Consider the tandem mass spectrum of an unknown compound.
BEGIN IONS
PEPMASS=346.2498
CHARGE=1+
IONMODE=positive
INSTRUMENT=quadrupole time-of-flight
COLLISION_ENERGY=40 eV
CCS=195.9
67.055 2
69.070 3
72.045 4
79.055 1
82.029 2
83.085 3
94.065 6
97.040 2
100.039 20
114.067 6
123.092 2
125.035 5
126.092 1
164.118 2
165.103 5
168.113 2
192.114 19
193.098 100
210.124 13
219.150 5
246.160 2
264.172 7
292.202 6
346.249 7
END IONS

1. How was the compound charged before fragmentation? [M+H]+
2. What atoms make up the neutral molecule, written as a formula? C20H31N3O2
3. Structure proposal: n1nc(CCC(=O)N(CC2CC2)C2CCCCC2)oc1C1CCCC1
